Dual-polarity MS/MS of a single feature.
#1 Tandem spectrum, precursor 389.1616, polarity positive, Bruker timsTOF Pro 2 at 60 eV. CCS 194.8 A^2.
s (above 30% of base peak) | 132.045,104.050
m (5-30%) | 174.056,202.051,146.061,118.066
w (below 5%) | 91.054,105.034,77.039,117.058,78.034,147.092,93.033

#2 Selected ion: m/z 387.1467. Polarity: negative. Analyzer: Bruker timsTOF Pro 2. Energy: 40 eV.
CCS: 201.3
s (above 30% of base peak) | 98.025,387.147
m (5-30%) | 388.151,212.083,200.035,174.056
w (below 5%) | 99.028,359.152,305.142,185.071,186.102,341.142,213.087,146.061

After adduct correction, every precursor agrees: 388.1543 from 389.1616 as [M+H]+; 388.1540 from 387.1467 as [M-H]-.
- Which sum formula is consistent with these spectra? C22H20N4O3
- Fragment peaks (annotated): from the [M-H]- precursor, 359.152 C21H19N4O2-, 212.083 C12H10N3O-, 200.035 C11H6NO3-, 174.056 C10H8NO2-, 98.025 C4H4NO2-
- Candidate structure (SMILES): Cc1ccc(-n2nc(C)cc2NC(=O)c2cccc(N3C(=O)CCC3=O)c2)cc1
